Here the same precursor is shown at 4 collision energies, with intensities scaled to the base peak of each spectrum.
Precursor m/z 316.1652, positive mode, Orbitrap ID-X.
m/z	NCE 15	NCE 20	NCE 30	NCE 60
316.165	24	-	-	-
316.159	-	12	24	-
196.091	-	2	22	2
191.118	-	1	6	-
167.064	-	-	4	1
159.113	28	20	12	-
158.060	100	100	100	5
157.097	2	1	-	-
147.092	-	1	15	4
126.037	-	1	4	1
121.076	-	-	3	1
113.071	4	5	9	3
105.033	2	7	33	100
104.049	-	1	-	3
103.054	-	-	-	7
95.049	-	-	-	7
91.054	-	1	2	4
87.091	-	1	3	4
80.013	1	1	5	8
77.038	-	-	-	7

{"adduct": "[M+H]+", "formula": "C17H21N3O3", "name": "ETHYL 4-[(5-PHENYL-1,2-OXAZOL-4-YL)METHYL]PIPERAZINE-1-CARBOXYLATE", "smiles": "CCOC(=O)N1CCN(Cc2cnoc2-c2ccccc2)CC1"}
